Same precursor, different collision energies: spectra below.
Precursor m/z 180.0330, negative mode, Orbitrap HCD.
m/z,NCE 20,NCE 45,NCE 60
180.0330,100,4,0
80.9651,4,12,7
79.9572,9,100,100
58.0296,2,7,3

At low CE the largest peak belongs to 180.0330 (C5H10NO4S-); by high CE, 79.9572 (O3S-) is largest.
1. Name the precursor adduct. [M-H]-
2. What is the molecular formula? C5H11NO4S
3. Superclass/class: Organosulfonic acids and derivatives
4. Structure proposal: CC(=O)NCCCS(=O)(=O)O
5. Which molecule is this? Acamprosate
